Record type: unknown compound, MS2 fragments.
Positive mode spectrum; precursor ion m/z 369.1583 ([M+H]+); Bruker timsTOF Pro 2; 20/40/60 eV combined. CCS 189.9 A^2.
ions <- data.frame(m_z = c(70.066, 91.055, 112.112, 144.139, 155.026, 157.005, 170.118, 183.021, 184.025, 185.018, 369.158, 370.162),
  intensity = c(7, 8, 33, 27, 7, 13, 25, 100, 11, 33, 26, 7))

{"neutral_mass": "368.1503", "precursor_ion": "C18H26ClN2O4+", "fragments": "183.021 C9H8ClO2+, 170.118 C9H16NO2+, 157.005 C7H6ClO2+, 144.139 C8H18NO+, 112.112 C7H14N+", "formula": "C18H25ClN2O4", "smiles": "COC1CCN(C(=O)NCc2cc(Cl)c3c(c2)OCCO3)CC1(C)C"}
